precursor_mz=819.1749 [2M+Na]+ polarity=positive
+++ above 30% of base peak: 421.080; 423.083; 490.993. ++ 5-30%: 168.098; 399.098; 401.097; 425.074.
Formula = C17H20Cl2N4O3
Fragments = 421.080 C17H20Cl2N4NaO3+
Instrument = Bruker timsTOF Pro 2
Collision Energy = stepped 20/40/60 eV
Ccs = 261.6
